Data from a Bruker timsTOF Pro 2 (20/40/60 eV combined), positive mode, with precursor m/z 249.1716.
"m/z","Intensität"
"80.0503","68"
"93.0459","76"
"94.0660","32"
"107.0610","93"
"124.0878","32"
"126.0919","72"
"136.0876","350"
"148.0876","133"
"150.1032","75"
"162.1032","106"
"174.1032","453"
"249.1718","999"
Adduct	[M+H]+
Candidate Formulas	C13H20N4O (+2.5 ppm), C11H25N2O2P (-4.2 ppm), C12H24O5 (+7.9 ppm); 6 CHNOPSFCl formulas within 10 ppm
Formula	C13H20N4O
Rdbe	6
Smiles	Cc1cnc(N2CC3OCCN(C)C3C2)nc1C
